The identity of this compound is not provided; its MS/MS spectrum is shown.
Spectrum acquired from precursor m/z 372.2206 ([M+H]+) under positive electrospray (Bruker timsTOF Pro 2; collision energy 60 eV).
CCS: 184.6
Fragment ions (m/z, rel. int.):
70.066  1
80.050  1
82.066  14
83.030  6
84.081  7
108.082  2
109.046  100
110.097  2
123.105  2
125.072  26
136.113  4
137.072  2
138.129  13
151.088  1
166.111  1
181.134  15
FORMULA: C20H26FN5O
SMILES: C=C(C)CN1CCC(NC(=O)Nc2ccnn2Cc2ccc(F)cc2)CC1
